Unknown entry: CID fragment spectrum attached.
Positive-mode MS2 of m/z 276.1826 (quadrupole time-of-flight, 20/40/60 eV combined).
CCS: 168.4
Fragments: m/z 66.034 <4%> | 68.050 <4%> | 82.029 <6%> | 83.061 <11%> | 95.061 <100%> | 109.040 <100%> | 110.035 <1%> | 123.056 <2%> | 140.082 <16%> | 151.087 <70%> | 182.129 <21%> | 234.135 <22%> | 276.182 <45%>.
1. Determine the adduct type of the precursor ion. [M+H]+
2. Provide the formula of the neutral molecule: C14H21N5O
3. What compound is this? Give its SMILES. Cc1n[nH]cc1CN(C)C(=O)c1cnn(C(C)C)c1C
